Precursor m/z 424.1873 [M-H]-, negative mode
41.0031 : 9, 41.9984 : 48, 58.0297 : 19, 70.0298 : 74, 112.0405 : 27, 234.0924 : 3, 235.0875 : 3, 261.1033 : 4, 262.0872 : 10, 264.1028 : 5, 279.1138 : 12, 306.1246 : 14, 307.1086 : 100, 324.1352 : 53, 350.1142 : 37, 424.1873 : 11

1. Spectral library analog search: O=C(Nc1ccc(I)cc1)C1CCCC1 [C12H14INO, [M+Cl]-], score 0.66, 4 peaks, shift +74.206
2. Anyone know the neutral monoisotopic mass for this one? 425.1951
3. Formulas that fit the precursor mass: C23H27N3O5 (-1.2 ppm), C22H33FNO2PS (-1.9 ppm), C16H32F4NO5P (-2.0 ppm), C14H32ClF3N5O2P (+2.7 ppm); 59 CHNOPSFCl formulas within 5 ppm
4. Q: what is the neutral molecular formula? C23H27N3O5
5. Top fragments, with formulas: 350.1142 C19H16N3O4-, 324.1352 C18H18N3O3-, 307.1086 C18H15N2O3-, 306.1246 C18H16N3O2-, 112.0405 C5H6NO2-, 70.0298 C3H4NO-, 58.0297 C2H4NO-, 41.9984 CNO-
6. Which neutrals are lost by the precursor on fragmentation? C5H8O2 (a Boc group, as isobutene + CO2) to 324.1352
7. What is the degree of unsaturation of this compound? 12
8. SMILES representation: CC(C)(C)OC(=O)NCCCC#Cc1cccc2c1CN(C1CCC(=O)NC1=O)C2=O
9. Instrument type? Orbitrap ID-X, MSn scans merged into one pseudo-MS2
10. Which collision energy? merged NCE 20/30/40/60
